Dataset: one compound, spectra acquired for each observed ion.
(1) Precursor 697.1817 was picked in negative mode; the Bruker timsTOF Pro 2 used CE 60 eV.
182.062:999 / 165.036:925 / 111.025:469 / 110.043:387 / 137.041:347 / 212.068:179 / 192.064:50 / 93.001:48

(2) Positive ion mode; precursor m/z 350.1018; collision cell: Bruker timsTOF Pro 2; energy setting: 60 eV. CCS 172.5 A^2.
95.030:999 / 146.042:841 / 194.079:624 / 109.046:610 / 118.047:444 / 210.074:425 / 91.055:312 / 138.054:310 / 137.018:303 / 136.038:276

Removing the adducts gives 349.0945 from 697.1817 as [2M-H]-; 349.0945 from 350.1018 as [M+H]+.
Q: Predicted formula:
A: C15H15F4NO4
Q: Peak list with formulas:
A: from the [2M-H]- precursor, 192.064 C8H9F3NO-, 182.062 C9H9FNO2-, 165.036 C9H6FO2-, 137.041 C8H6FO-, 111.025 C6H4FO-
Q: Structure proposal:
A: CC(Oc1cccc(F)c1)C(=O)N1CCC(C(=O)O)(C(F)(F)F)C1
